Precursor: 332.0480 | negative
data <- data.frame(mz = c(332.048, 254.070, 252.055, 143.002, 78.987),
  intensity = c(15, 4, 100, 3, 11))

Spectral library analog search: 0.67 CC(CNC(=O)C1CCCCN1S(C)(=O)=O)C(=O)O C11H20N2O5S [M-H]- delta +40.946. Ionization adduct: [M-H]-. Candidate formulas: C12H22Cl2FNS2 (-0.6 ppm), C12H16ClN3O4S (+0.8 ppm), C13H11F4N3OS (-1.9 ppm); 88 CHNOPSFCl formulas within 10 ppm. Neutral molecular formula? C12H16ClN3O4S. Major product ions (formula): 254.070 C11H13ClN3O2-; 252.055 C11H11ClN3O2-; 78.987 CH3O2S-. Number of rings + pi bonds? 6. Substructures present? amide; sulfonamide; pyridine; piperidine; aryl chloride. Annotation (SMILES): CS(=O)(=O)N1CCCCC1C(=O)Nc1ncc(Cl)cc1O. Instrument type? Bruker timsTOF Pro 2. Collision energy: 20 eV. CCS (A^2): 171.1.
